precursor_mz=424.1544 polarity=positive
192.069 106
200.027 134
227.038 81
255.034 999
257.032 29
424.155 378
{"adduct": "[M+H]+", "candidate_formulas": "C22H22ClN5O2 (+2.2 ppm), C12H19F6N7O3 (+4.2 ppm), C15H25N3O11 (-4.2 ppm); 172 CHNOPSFCl formulas within 10 ppm", "formula": "C22H22ClN5O2", "precursor_ion": "C22H23ClN5O2+", "fragments": "255.034 C14H8ClN2O+; 227.038 C13H8ClN2+; 192.069 C13H8N2+", "smiles": "O=C(c1ccc2ncn(-c3ccc(Cl)cc3)c2c1)N1CCCC(N2CCNC2=O)C1", "instrument": "Bruker timsTOF Pro 2", "collision_energy": "stepped 20/40/60 eV", "ccs": "201.6"}
